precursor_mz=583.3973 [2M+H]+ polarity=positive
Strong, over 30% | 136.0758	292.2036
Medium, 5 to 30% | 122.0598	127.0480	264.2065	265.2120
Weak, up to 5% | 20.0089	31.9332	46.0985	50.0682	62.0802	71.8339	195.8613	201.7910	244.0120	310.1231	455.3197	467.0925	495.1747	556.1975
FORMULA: C16H25N3O2
PRECURSOR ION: C32H51N6O4+
SMILES: CC(C)CC1C(=O)NCCN1C(=O)c1cc[nH]c1C(C)C
INSTRUMENT: Bruker timsTOF Pro 2
COLLISION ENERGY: stepped 20/40/60 eV
CCS: 229.9
